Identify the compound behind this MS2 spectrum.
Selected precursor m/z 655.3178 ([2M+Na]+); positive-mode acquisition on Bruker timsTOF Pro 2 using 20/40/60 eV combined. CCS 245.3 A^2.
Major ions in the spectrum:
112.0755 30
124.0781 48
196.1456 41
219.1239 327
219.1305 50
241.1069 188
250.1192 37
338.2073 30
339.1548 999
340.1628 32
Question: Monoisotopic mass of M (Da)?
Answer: 316.1648
Question: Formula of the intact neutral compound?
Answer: C15H20N6O2
Question: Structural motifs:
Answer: amide; tertiary amine; piperidine; pyrimidine
Question: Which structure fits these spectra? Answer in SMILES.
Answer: CCc1noc(CN2CCC(C(=O)Nc3ncccn3)CC2)n1
